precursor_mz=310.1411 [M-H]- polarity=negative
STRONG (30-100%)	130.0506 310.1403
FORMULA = C14H21N3O5
PRECURSOR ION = C14H20N3O5-
FRAGMENTS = 130.0506 C5H8NO3-
SMILES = CCCc1noc(CCCC(=O)N2CCOC(C(=O)O)C2)n1
NAME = 4-[4-(3-propyl-1,2,4-oxadiazol-5-yl)butanoyl]morpholine-2-carboxylic acid
INSTRUMENT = Bruker timsTOF Pro 2
COLLISION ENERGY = stepped 20/40/60 eV
CCS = 189.4
